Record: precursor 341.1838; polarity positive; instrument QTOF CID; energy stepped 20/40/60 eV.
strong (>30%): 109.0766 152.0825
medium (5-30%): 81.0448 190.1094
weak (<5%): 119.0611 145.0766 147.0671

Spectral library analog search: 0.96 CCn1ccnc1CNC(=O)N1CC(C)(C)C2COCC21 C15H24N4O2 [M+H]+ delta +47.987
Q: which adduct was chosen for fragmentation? [M+H]+
What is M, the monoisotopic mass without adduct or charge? 340.1760
Formula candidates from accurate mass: C13H29FN4OS2 (-0.5 ppm), C16H20N8O (+1.5 ppm), C21H22F2N2 (+4.2 ppm), C15H24N4O5 (+5.4 ppm), C18H29ClN2S (+7.4 ppm); 41 CHNOPSFCl formulas within 10 ppm
Top-ranked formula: C16H20N8O
Precursor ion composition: C16H21N8O+
Annotate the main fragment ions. 152.0825 C7H10N3O+; 109.0766 C6H9N2+; 81.0448 C4H5N2+
Translate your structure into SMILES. c1cccc(-n2nnnc2C(C)NC(=O)NCCCn2cccn2)c1
Putative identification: 1-[1-(1-phenyl-1H-1,2,3,4-tetrazol-5-yl)ethyl]-3-[3-(1H-pyrazol-1-yl)propyl]urea
